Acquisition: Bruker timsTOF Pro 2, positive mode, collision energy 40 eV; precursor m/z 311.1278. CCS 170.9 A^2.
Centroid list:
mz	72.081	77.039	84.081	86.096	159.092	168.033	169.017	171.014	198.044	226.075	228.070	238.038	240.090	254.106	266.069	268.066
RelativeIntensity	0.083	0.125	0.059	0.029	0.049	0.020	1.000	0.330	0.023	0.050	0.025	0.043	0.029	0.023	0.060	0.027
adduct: [M+H]+
formula: C14H19ClN4O2
name: 4-(4-chloro-3-cyclopropyl-1H-pyrazole-5-carbonyl)-1-ethyl-1,4-diazepan-2-one
smiles: c1(C(=O)N2CCCN(CC)C(=O)C2)[nH]nc(C2CC2)c1Cl
